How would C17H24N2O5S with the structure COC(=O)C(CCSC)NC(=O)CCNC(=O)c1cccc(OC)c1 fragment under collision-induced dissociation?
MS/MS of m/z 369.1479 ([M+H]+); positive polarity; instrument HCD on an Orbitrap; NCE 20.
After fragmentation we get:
104.0524/0.043[C4H10NS+] 121.0644/0.048 135.0437/0.122[C8H7O2+] 147.0470/0.026[C6H11O2S+] 164.0733/0.171[C6H14NO2S+] 206.0807/1.000[C11H12NO3+]
